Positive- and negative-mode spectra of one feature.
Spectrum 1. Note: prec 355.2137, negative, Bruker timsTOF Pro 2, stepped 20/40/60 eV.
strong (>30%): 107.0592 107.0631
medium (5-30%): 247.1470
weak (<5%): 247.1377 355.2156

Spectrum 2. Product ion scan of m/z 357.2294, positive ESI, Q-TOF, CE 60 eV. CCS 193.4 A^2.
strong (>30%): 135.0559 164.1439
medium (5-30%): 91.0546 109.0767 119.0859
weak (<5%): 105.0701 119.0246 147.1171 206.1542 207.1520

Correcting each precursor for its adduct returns 356.2210 from 355.2137 as [M-H]-, 356.2221 from 357.2294 as [M+H]+.
Question: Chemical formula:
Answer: C20H28N4O2
Question: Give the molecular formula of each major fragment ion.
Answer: from the [M+H]+ precursor, 164.1439 C11H18N+; 147.1171 C11H15+; 135.0559 C7H7N2O+; 119.0859 C9H11+; 109.0767 C6H9N2+
Question: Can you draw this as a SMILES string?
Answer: CC(=O)NC1(CNC(=O)Nc2ccnc(C)c2)C2CC3CC(C2)CC1C3
